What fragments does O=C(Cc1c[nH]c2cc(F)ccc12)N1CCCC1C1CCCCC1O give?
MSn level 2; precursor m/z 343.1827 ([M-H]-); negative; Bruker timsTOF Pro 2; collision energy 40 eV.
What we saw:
strong (>30%): 146.042 343.184
medium (5-30%): 148.055 166.124 174.037 175.047
weak (<5%): 117.045 147.050 228.030
Collision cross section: 186.3
